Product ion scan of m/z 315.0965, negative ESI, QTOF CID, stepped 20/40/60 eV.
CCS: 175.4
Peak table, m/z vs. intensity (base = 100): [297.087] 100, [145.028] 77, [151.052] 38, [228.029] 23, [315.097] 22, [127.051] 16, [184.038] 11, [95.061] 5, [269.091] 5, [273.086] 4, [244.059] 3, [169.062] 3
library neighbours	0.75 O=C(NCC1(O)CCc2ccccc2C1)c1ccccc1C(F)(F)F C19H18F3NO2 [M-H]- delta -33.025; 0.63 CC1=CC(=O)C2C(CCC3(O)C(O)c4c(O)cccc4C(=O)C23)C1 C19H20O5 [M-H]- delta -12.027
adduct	[M-H]-
formula	C14H15F3N2O3
smiles	O=C(NCC(=O)N1CC(C)(O)C1)c1ccccc1C(F)(F)F
